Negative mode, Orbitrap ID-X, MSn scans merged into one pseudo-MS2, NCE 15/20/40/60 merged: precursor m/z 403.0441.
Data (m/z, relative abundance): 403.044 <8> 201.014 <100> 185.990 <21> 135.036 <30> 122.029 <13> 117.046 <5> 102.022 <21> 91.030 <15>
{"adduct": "[M+Cl]-", "formula": "C15H14F2N4O3S", "smiles": "CN1c2ccc(F)cc2N(CCNC(=O)c2ccncc2F)S1(=O)=O"}
